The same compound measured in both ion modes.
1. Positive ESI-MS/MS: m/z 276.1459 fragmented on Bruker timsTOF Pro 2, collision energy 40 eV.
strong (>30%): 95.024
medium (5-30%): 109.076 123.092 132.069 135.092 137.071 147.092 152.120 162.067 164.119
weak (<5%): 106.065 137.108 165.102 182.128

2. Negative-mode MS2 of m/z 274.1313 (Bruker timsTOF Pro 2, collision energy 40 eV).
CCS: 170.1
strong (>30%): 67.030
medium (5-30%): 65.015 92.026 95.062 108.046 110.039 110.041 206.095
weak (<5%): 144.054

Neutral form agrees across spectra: 275.1386 from 276.1459 as [M+H]+; 275.1386 from 274.1313 as [M-H]-.
Suggest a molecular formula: C13H17N5O2. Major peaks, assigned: from the [M-H]- precursor, 108.046 C6H6NO-, 95.062 C5H7N2-, 92.026 C4H2N3-, 67.030 C3H3N2-, 65.015 C3HN2-. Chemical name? N-[(2R,3S)-2-(1,3-dimethyl-1H-pyrazol-4-yl)oxolan-3-yl]-1H-pyrazole-3-carboxamide. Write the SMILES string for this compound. Cc1nn(C)cc1C1OCCC1NC(=O)c1cc[nH]n1.
